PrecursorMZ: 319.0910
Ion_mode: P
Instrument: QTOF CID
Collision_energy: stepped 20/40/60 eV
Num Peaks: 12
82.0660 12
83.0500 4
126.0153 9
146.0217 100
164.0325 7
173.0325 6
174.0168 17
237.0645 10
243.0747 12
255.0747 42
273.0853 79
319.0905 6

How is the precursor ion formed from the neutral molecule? [M+H]+. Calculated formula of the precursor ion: C13H14F3N2O4+. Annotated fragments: 273.0853 C12H12F3N2O2+, 255.0747 C12H10F3N2O+, 146.0217 C6H3F3N+. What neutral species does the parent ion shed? CH2O2 (formic acid (or H2O + CO)) to 273.0853. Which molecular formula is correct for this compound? C13H13F3N2O4. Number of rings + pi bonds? 7. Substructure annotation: carboxylic acid; amide; pyridine; trifluoromethyl. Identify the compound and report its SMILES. O=C(NC1(C(=O)O)CCOCC1)c1ccc(C(F)(F)F)cn1. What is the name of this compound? 4-[5-(trifluoromethyl)pyridine-2-amido]oxane-4-carboxylic acid.
